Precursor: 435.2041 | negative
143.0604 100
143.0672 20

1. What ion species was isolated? [M+HCOO]-
2. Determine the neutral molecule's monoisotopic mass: 390.2056
3. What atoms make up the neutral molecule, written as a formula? C23H26N4O2
4. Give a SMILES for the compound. O=C(CCc1cccnc1)NC1CC(Cn2ccnc2-c2ccccc2)CC1O
5. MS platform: Bruker timsTOF Pro 2
6. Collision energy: 60 eV
7. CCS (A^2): 206.1
